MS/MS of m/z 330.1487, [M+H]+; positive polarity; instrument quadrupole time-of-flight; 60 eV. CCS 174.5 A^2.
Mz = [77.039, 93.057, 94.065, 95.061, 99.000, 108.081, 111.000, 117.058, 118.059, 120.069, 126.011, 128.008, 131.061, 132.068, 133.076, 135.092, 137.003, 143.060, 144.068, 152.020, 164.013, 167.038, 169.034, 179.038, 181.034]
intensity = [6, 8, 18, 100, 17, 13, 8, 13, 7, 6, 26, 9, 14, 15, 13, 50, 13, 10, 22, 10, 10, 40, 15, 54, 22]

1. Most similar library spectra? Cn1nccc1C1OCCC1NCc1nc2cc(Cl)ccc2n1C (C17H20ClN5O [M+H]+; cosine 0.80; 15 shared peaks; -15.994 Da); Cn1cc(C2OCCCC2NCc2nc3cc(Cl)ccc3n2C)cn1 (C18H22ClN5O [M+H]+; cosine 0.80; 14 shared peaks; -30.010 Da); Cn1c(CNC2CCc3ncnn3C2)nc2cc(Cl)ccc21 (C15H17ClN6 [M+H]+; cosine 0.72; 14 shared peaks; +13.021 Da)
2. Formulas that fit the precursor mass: C11H24FN3O5S (-2.0 ppm), C17H20ClN5 (+2.1 ppm), C13H26F2NO2PS (+7.4 ppm), C9H21F2N7O2S (-9.5 ppm); 47 CHNOPSFCl formulas within 10 ppm
3. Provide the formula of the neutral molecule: C17H20ClN5
4. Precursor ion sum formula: C17H21ClN5+
5. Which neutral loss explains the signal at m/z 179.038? C8H13N3
6. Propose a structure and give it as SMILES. Cn1cc(C2CCCN2Cc2nc3cc(Cl)ccc3n2C)cn1
